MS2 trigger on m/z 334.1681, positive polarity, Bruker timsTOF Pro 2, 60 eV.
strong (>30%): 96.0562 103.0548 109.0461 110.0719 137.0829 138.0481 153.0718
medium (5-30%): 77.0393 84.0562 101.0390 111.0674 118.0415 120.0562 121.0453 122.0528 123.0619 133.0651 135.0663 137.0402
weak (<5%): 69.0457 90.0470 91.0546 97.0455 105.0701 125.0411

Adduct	[M+H]+
Neutral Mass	333.1601
Precursor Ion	C16H21FN5O2+
Fragments	153.0718 C9H10FO+; 137.0402 C8H6FO+; 123.0619 C8H8F+; 121.0453 C8H6F+; 109.0461 C7H6F+; 103.0548 C8H7+; 101.0390 C8H5+; 84.0562 C3H6N3+
Diagnostic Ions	109.0461 = fluorobenzyl
Formula	C16H20FN5O2
Rdbe	9
Groups	amide, methoxy, secondary amine, benzene ring, aryl fluoride
Smiles	COc1ccc(CCNC(=O)C2Cn3c(C)nnc3CN2)cc1F
